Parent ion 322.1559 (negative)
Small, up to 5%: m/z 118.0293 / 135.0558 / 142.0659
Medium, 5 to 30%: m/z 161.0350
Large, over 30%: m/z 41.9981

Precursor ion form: [M-H]-
What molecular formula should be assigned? C19H21N3O2
What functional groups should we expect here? amide, urea, benzene ring
Structure, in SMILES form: CC1(C)CN(C(=O)Nc2cccc(C(N)=O)c2)C1c1ccccc1
Instrument: Orbitrap ID-X
Which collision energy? 60% (normalized)
